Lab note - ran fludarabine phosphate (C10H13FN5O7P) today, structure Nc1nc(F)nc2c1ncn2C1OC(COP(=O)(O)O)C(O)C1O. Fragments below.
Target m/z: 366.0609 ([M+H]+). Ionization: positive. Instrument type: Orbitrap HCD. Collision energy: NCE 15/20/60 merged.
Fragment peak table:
strong (>30%): 134.0459 [C5H4N5+] 154.0522 [C5H5FN5+]
medium (5-30%): 98.9839 [H4O4P+]
weak (<5%): 213.0158 [C5H10O7P+]
